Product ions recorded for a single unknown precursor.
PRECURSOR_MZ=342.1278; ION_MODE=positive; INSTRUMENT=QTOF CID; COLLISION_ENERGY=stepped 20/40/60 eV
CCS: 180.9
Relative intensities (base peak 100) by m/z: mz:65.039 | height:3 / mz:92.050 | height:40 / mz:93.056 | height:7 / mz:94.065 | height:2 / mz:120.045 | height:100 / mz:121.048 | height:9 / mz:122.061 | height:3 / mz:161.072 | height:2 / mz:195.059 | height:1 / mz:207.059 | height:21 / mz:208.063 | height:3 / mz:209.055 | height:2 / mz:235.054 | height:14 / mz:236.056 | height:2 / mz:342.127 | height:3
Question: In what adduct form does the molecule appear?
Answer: [M+H]+
Question: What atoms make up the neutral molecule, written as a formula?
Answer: C18H19N3O2S
Question: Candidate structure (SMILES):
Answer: Cc1cccc(NC(=O)C2CSCN2C(=O)c2ccc(C)nc2)c1
